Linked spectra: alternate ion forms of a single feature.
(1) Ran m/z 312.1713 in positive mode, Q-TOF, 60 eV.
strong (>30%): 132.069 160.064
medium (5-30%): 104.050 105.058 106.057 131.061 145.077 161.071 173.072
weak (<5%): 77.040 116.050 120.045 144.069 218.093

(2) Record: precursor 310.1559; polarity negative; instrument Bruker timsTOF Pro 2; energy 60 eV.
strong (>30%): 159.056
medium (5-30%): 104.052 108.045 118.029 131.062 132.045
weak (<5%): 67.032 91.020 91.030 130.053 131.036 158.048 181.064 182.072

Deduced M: 311.1640 from 312.1713 as [M+H]+; 311.1632 from 310.1559 as [M-H]-.
formula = C18H21N3O2
fragments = from the [M-H]- precursor, 159.056 C9H7N2O-; 132.045 C8H6NO-; 131.062 C8H7N2-; 118.029 C7H4NO-; 108.045 C6H6NO-
smiles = O=C(COc1cccc(-n2ccnc2)c1)NC(C1CC1)C1CC1
